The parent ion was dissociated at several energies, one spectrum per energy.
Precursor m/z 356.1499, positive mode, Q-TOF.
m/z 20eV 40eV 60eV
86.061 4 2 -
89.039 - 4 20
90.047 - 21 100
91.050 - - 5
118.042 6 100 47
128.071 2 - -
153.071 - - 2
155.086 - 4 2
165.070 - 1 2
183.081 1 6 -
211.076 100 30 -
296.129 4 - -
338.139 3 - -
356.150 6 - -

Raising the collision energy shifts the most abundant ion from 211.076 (C14H11O2+) to 90.047 (C7H6+).
Anyone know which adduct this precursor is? [M+H]+
Can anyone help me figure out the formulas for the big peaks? 211.076 C14H11O2+, 118.042 C8H6O+, 90.047 C7H6+, 89.039 C7H5+
What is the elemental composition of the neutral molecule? C20H21NO5
SMILES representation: O=C(O)CC1COCCN1C(=O)c1ccc(COc2ccccc2)cc1
